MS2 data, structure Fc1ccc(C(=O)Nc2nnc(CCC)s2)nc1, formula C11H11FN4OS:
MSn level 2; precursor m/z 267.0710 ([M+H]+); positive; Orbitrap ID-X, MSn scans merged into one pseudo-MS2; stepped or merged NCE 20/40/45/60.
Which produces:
50.015 2
51.023 5
69.008 9
70.065 4
75.010 5
76.018 37
96.024 17
98.040 14
114.035 100
140.999 3
142.030 41
170.038 27
267.071 73
